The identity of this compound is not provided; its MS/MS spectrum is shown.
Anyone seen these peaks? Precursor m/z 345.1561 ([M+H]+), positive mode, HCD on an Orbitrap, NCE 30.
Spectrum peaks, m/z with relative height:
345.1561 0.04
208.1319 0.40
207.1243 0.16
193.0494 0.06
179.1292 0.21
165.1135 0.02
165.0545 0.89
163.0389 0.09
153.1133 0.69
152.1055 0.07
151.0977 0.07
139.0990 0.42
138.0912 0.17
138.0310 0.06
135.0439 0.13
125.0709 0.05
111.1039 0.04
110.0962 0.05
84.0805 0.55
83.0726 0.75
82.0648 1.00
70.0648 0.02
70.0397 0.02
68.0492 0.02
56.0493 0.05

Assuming [M+H]+, what neutral mass results? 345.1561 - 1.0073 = 344.1488 Da.
Candidates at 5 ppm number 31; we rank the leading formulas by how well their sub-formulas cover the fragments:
C17H20N4O4 +1.1 ppm, 100%
C14H21FN4O5 -2.3 ppm, 100%
C10H20N10O2S -0.9 ppm, 99%
C12H21ClN8O2 +3.6 ppm, 99%
C11H21N8O3P +4.1 ppm, 99%
Candidate C17H20N4O4 preferred (+1.1 ppm, RDBE 10); candidates such as C14H21FN4O5 achieve the same coverage only with more heteroatom kinds.
Which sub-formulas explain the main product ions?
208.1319 C12H18NO2+, loss of C5H3N3O2
179.1292 C9H15N4+, loss of C8H6O4
165.0545 C9H9O3+, loss of C8H12N4O
153.1133 C7H13N4+, loss of C10H8O4
139.0990 C8H13NO+, loss of C9H8N3O3
138.0912 C8H12NO+, loss of C9H9N3O3
84.0805 C5H10N+, loss of C12H11N3O4; tetrahydropyridinium (piperidine type)
83.0726 C5H9N+, loss of C12H12N3O4
82.0648 C5H8N+, loss of C12H13N3O4
Confirmed: CC(Oc1ccc2c(c1)OCO2)C(=O)N1CCC(n2nccn2)CC1 (C17H20N4O4).
